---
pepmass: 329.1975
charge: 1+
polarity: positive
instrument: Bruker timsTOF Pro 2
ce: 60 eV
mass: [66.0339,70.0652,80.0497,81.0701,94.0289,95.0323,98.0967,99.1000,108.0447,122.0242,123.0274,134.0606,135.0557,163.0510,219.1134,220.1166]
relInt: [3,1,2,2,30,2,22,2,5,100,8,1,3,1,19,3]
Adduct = [M+H]+
Formula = C18H24N4O2
Groups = amide, pyridine, piperidine, pyrazole
Smiles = C1CCCN(C(=O)c2ccc(OC(C)C)nc2)C1Cn1cccn1
Name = 2-(propan-2-yloxy)-5-{2-[(1H-pyrazol-1-yl)methyl]piperidine-1-carbonyl}pyridine
